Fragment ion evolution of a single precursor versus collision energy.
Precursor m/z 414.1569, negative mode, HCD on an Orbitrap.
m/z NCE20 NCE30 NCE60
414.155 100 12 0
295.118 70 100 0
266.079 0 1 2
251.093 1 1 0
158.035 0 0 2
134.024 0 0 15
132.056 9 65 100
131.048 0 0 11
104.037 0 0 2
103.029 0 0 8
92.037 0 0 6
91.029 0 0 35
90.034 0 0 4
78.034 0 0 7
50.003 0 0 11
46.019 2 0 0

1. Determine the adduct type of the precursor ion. [M-H]-
2. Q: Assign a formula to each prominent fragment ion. 295.118 C16H15N4O2-; 132.056 C7H6N3-; 131.048 C7H5N3-
3. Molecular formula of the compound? C23H21N5O3
4. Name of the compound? 3-{[(4-ETHOXYPHENYL)CARBAMOYL]METHYL}-N-PHENYL-[1,2,4]TRIAZOLO[4,3-A]PYRIDINE-6-CARBOXAMIDE
5. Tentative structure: CCOc1ccc(NC(=O)Cc2nnc3ccc(C(=O)Nc4ccccc4)cn23)cc1
